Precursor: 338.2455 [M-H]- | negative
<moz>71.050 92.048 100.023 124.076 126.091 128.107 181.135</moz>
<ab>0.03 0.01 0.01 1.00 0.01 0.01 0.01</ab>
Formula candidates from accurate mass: C18H33N3O3 (+1.7 ppm), C11H30FN9O2 (+6.3 ppm), C18H36ClF2N (+6.9 ppm); 13 CHNOPSFCl formulas within 10 ppm. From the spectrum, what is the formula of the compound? C18H33N3O3. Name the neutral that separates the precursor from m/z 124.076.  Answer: C11H22N2O2. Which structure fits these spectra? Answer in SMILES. CCCC1CN(C(=O)NC2CCCC(C(=O)NC(C)C)C2)CCO1. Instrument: Bruker timsTOF Pro 2. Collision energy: 40 eV. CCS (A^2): 185.8.
